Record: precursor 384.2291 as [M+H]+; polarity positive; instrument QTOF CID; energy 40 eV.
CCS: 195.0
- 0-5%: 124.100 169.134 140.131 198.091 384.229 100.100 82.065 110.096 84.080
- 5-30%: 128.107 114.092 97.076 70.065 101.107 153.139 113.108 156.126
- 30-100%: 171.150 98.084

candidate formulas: C13H31FN7O3P (+2.1 ppm), C22H29N3O3 (+2.4 ppm), C14H33N5O5S (+4.1 ppm), C22H29F4N (-4.7 ppm); 48 CHNOPSFCl formulas within 10 ppm
formula: C22H29N3O3
fragments: 171.150 C9H19N2O+; 128.107 C7H14NO+; 114.092 C6H12NO+; 98.084 C5H10N2+; 97.076 C5H9N2+
smiles: CCC(O)CN1CCN(CC(=O)Nc2ccccc2Oc2ccccc2)CC1
name: 2-[4-(2-hydroxybutyl)piperazin-1-yl]-N-(2-phenoxyphenyl)acetamide
